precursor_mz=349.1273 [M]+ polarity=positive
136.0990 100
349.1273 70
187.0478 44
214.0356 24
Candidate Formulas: C17H23N3OS2 (-1.2 ppm), C14H21F2N3O3S (+1.9 ppm), C8H22F2N7O2PS (+4.9 ppm); 37 CHNOPSFCl formulas within 5 ppm
Formula: C17H23N3OS2
Fragments: 214.0356 C9H12NOS2+; 187.0478 C8H13NS2+; 136.0990 C8H12N2+
Smiles: CN(C)c1ccc(NC(=O)CSc2nc(C(C)(C)C)cs2)cc1
Instrument: Orbitrap ID-X
Collision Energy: NCE 20%
